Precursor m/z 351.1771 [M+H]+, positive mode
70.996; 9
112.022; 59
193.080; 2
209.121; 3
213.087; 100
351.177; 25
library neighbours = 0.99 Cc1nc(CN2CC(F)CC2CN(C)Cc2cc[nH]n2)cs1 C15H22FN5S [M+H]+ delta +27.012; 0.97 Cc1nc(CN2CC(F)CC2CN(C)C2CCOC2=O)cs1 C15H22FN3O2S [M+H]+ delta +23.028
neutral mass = 350.1689
candidate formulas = C15H30N2O3S2 (+0.1 ppm), C23H26OS (-1.8 ppm), C17H29Cl2FN2 (+1.8 ppm), C16H23FN6S (+2.7 ppm), C18H23F5O (+8.3 ppm); 47 CHNOPSFCl formulas within 10 ppm
formula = C16H23FN6S
precursor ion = C16H24FN6S+
fragments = 213.087 C10H14FN2S+, 112.022 C5H6NS+
smiles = Cc1nc(CN2CC(F)CC2CN(C)Cc2nccc(N)n2)cs1
instrument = Bruker timsTOF Pro 2
collision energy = stepped 20/40/60 eV
ccs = 177.2
